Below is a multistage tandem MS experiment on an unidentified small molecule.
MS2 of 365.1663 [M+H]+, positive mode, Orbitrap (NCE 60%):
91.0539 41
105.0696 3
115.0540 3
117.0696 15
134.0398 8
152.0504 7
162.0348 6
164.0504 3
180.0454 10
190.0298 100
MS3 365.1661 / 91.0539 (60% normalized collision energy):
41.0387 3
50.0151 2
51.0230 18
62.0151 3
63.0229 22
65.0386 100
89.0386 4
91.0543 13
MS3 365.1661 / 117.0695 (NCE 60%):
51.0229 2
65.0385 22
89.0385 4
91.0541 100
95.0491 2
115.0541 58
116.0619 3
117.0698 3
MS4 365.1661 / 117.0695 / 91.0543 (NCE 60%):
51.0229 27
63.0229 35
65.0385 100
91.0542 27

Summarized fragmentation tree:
C22H22FN2O2+, minus C15H15FN2O2 gives C7H7+
C22H22FN2O2+, minus C13H13FN2O2 gives C9H9+, minus C2H2 gives C7H7+
Formula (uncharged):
C22H21FN2O2
Give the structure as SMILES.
C1(Cc2ccccc2)CCN(C(=O)c2cc(F)c3[nH]c(=O)ccc3c2)C1C
